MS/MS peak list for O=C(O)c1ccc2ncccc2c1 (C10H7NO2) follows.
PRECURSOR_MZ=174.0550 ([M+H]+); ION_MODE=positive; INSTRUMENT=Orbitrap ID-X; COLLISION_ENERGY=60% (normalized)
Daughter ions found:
53.0384 2
77.0383 16 C6H5+
95.0489 28
102.0462 7
103.0540 55
128.0493 44 C9H6N+
129.0572 20 C9H7N+
130.0650 100 C9H8N+
146.0600 8 C9H8NO+
174.0552 12 C10H8NO2+
